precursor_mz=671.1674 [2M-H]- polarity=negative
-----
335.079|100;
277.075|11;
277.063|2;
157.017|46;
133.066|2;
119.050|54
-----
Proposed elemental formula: C16H17ClN2O4
functional_groups: carboxylic acid, amide, benzene ring, aryl chloride
Which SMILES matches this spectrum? CC(NC(=O)c1cc(Cl)cn1C)c1ccc(OCC(=O)O)cc1
Q: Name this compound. 2-(4-{1-[(4-chloro-1-methyl-1H-pyrrol-2-yl)formamido]ethyl}phenoxy)acetic acid
Instrument: Bruker timsTOF Pro 2
Which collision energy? 40 eV
Collision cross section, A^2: 255.7
